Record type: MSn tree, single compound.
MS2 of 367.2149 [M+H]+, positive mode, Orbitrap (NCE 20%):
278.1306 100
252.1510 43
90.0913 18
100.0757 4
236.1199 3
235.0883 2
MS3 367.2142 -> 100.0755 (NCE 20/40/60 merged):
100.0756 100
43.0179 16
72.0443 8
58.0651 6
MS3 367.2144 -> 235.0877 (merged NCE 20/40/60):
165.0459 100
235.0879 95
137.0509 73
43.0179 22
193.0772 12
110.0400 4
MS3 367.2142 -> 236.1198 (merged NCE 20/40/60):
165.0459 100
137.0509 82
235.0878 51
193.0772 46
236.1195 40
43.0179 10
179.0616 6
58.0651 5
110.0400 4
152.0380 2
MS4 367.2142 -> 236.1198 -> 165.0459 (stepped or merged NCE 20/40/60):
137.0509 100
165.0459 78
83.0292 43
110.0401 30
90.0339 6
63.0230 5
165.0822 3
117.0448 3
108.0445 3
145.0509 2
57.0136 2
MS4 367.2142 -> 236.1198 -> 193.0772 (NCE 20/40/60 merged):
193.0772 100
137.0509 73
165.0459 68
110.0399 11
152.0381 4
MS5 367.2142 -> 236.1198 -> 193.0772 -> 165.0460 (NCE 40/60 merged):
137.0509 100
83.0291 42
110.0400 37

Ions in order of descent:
C18H28FN4O3+ -(C13H18FN3O2)-> C5H10NO+
C18H28FN4O3+ -(C6H16N2O)-> C12H12FN2O2+
C18H28FN4O3+ -(C6H13NO2)-> C12H15FN3O+ -(C4H9N)-> C8H6FN2O+
C18H28FN4O3+ -(C6H13NO2)-> C12H15FN3O+ -(C2H5N)-> C10H10FN2O+ -(C2H4)-> C8H6FN2O+
formula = C18H27FN4O3
smiles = CC(=O)N1CCCN(c2ccc(F)cc2NC(=O)NC(C)(C)CO)CC1
